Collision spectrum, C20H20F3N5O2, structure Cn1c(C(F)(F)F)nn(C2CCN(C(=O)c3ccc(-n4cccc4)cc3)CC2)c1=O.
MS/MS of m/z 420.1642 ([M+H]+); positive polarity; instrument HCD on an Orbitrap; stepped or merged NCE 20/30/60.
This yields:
above 30% of base peak at m/z 170.060 142.065.
5-30% at m/z 115.054 420.164.
below 5% at m/z 218.082.
